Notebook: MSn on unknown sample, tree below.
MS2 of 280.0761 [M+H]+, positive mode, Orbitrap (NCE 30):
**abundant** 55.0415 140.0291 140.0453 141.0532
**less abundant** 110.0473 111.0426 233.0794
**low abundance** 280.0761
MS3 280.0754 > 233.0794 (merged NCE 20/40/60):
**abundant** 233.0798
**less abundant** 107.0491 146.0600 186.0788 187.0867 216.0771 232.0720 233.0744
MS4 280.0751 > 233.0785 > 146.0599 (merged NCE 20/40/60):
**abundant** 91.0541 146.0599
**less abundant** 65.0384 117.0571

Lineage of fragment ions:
C12H14N3O3S+ -(CH3S)-> C11H11N3O3+
- Based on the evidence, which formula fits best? C12H13N3O3S
- Inferred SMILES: CSc1ccc(OCc2ncc([N+](=O)[O-])n2C)cc1
- Library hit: Fexinidazole
